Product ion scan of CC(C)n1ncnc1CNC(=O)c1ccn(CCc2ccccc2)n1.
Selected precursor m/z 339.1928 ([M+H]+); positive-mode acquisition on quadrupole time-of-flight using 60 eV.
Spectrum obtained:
high, >30%: 105.0701
mid, 5-30%: 77.0384 79.0539 103.0545
low, <5%: 82.0397 95.0240 131.0496
CCS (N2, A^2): 186.2
